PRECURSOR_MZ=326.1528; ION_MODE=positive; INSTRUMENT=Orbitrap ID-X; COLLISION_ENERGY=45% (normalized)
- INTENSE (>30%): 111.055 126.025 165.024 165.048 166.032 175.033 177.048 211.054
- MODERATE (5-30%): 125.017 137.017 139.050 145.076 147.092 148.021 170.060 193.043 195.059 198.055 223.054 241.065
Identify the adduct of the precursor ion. [M+H]+
Neutral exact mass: 325.1460
Best-matching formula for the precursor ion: C15H24N3O3S+
Loss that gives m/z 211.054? C6H13NO
Write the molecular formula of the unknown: C15H23N3O3S
RDBE: 6
Functional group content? alcohol; aniline nitrogen; sulfonamide; pyridine; piperidine; pyrrolidine
Which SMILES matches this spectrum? O=S(=O)(c1cccnc1N1CCC(CO)C1)N1CCCCC1
